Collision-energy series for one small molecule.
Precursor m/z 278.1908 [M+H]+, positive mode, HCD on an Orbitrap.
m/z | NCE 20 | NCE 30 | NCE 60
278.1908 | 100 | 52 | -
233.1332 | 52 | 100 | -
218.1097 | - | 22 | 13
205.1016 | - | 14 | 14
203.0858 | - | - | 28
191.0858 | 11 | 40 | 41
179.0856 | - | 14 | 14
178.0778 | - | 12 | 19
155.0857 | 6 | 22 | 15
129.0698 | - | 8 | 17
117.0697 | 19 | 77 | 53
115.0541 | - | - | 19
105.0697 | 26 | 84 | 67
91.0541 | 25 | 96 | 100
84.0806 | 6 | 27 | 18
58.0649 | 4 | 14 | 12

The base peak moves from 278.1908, C20H24N+, at the lowest energy to 91.0541, C7H7+, at the highest.
Main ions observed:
233.1332 C18H17+, 218.1097 C17H14+, 205.1016 C16H13+, 203.0858 C16H11+, 191.0858 C15H11+, 179.0856 C14H11+, 178.0778 C14H10+, 155.0857 C12H11+
Molecular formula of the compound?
C20H23N
Chemical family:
Dibenzocycloheptenes
Substance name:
amitriptyline
Connectivity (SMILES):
CN(C)CCC=C1c2ccccc2CCc2ccccc21
